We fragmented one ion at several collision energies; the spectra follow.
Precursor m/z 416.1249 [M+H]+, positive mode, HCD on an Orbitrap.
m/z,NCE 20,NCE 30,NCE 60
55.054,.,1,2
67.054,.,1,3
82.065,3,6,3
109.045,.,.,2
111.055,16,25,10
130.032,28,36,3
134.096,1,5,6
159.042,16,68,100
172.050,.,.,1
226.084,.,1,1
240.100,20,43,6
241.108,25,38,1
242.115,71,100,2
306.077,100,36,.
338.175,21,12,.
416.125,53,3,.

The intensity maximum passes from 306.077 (C13H15F3NO2S+) at low energy to 159.042 (C8H6F3+) at high energy.
1. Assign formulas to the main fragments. 306.077 C13H15F3NO2S+, 159.042 C8H6F3+, 130.032 C5H8NOS+, 111.055 C5H7N2O+
2. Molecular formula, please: C18H20F3N3O3S
3. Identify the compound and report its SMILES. Cc1ccc(OCC2CCN(S(=O)(=O)Cc3cccc(C(F)(F)F)c3)C2)nn1
